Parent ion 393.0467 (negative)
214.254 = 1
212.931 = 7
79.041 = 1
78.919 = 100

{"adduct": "[M+HCOO]-", "formula": "C16H17BrN2O2", "precursor_ion": "C17H18BrN2O4-", "smiles": "Cn1cc(NC(=O)CCCc2ccccc2)cc(Br)c1=O", "instrument": "Bruker timsTOF Pro 2", "collision_energy": "60 eV", "ccs": "260.4"}
